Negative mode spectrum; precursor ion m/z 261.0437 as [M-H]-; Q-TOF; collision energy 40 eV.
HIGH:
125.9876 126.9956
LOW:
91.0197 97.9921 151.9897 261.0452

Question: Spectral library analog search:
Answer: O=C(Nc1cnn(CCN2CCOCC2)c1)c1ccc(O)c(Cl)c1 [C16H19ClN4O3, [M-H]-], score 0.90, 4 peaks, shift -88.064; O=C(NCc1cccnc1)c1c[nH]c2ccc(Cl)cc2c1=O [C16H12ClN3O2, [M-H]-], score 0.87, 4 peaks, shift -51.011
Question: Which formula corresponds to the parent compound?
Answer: C13H11ClN2O2
Question: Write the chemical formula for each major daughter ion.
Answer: 151.9897 C7H3ClNO-, 126.9956 C6H4ClO-, 125.9876 C6H3ClO-, 91.0197 C6H3O-
Question: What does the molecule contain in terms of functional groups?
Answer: amide; phenol; benzene ring; pyridine; aryl chloride
Question: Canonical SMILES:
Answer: O=C(NCc1cccnc1)c1ccc(O)c(Cl)c1
